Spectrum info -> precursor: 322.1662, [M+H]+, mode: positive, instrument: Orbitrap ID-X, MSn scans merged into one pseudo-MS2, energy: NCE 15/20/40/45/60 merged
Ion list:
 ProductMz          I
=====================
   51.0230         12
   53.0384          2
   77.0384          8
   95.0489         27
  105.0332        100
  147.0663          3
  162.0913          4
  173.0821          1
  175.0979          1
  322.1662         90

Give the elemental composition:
C18H19N5O
Which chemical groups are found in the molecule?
amide; benzene ring; pyrimidine
Inferred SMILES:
O=C(c1ccccc1)N1CCCN(c2ncnc3[nH]ccc23)CC1
